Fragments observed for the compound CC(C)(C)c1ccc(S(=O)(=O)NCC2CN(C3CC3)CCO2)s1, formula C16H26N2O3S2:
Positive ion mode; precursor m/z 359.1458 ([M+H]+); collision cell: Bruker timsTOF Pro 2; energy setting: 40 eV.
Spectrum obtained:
| m/z | rel. int. | ion |
|---|---|---|
| 203.0205 | 999 | C8H11O2S2+ |
| 127.0584 | 521 | C7H11S+ |
| 126.0922 | 343 | C7H12NO+ |
| 219.0808 | 226 |  |
| 140.1077 | 149 | C8H14NO+ |
| 114.0920 | 128 | C6H12NO+ |
| 138.0919 | 128 | C8H12NO+ |
| 105.0706 | 111 | C8H9+ |
| 110.0969 | 108 | C7H12N+ |
| 96.0815 | 101 | C6H10N+ |
| 128.1083 | 90 | C7H14NO+ |
| 106.0779 | 87 | C8H10+ |
